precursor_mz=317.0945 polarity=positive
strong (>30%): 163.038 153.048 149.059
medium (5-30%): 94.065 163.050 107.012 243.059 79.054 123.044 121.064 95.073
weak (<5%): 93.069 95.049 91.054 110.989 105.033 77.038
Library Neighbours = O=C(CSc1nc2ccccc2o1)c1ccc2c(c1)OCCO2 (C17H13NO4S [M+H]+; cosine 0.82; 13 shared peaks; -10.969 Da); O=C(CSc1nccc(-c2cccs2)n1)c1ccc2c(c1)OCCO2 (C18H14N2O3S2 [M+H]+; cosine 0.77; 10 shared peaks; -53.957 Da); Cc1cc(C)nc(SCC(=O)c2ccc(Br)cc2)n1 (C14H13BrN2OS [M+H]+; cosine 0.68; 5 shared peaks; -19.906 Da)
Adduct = [M+H]+
Formula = C16H16N2O3S
Fragments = 163.038 C9H7O3+, 153.048 C7H9N2S+, 149.059 C9H9O2+
Name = 1-(2,3-dihydro-1,4-benzodioxin-6-yl)-2-[(4,6-dimethyl-2-pyrimidinyl)sulfanyl]ethanone
Smiles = Cc1cc(C)nc(SCC(=O)c2ccc3c(c2)OCCO3)n1
Instrument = Orbitrap ID-X
Collision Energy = 60% (normalized)
